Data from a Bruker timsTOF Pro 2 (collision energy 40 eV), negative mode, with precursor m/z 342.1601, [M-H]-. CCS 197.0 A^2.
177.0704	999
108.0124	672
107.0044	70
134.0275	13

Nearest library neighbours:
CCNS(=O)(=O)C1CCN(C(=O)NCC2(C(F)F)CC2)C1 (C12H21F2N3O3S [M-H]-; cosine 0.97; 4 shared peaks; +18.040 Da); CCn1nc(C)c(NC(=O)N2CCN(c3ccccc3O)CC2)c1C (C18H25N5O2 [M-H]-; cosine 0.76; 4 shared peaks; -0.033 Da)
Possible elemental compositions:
C14H25N5O3S (-1.3 ppm), C15H31Cl2NO3 (-2.1 ppm), C10H27ClN7O2P (+6.2 ppm), C21H26ClNO (-8.5 ppm); 44 CHNOPSFCl formulas within 10 ppm
Elemental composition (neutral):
C14H25N5O3S
Which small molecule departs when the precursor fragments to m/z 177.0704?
C8H11N3O
Give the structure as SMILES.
CCNS(=O)(=O)C1CCN(C(=O)Nc2cnn(C(C)(C)C)c2)C1
